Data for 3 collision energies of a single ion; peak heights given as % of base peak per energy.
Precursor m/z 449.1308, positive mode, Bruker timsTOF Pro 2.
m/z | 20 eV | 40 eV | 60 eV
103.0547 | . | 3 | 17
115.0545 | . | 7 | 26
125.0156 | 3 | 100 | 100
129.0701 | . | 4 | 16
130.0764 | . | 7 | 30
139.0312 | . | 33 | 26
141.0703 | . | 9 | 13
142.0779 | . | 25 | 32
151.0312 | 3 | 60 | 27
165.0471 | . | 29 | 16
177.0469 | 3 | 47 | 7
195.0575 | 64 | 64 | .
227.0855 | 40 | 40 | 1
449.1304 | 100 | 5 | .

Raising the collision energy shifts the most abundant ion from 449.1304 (C22H26ClN2O4S+) to 125.0156 (C7H6Cl+).
1. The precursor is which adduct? [M+H]+
2. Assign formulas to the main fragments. 195.0575 C11H12ClO+, 177.0469 C11H10Cl+, 165.0471 C10H10Cl+, 151.0312 C9H8Cl+, 142.0779 C11H10+, 141.0703 C11H9+, 139.0312 C8H8Cl+, 130.0764 C10H10+
3. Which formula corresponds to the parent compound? C22H25ClN2O4S
4. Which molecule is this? 2-[4-(2-chlorophenyl)oxane-4-carbonyl]-N-methyl-1,2,3,4-tetrahydroisoquinoline-5-sulfonamide
5. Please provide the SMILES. CNS(=O)(=O)c1cccc2c1CCN(C(=O)C1(c3ccccc3Cl)CCOCC1)C2
